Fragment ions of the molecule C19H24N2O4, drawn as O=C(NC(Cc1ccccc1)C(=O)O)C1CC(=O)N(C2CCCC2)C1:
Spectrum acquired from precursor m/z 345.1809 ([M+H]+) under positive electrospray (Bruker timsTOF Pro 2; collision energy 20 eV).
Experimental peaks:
BEGIN PEAKS
98.0966   34.4
120.0810   11.7
230.0812   7.4
231.1136   55.2
248.0927   17.1
277.1187   41.1
299.1759   17.0
345.1812   100.0
END PEAKS
CCS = 184.2
